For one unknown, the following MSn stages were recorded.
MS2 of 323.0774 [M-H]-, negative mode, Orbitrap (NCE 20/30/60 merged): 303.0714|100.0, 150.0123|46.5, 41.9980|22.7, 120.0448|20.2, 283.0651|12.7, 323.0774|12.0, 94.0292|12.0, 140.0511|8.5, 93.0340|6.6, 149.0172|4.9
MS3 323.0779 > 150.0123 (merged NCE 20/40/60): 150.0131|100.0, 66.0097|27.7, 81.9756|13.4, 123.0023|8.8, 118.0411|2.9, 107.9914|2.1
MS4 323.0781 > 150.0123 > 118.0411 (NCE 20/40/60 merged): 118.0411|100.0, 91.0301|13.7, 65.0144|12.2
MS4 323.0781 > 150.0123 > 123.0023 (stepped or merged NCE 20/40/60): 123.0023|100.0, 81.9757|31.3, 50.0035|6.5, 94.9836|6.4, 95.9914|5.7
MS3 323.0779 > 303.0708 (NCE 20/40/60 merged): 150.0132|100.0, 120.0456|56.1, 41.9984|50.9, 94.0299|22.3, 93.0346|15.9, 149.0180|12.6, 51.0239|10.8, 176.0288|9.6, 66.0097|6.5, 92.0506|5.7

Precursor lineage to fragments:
C14H13F2N4OS- -(C8H9F2NO)-> C6H4N3S- -(S)-> C6H4N3-
C14H13F2N4OS- -(C8H9F2NO)-> C6H4N3S- -(CHN)-> C5H3N2S-
C14H13F2N4OS- -(FH)-> C14H12FN4OS-
From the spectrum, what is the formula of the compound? C14H14F2N4OS. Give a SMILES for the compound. O=C(NC1CN(c2ncnc3ccsc23)C1)C1CC(F)(F)C1.
